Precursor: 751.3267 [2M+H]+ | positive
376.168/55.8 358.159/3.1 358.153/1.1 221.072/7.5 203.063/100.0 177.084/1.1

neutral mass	375.1594
formula	C19H22FN3O4
rdbe	10
smiles	Cc1c(C(=O)N(CCC(=O)O)C2CCOCC2)cnn1-c1ccccc1F
instrument	Bruker timsTOF Pro 2
collision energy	40 eV
ccs	262.4
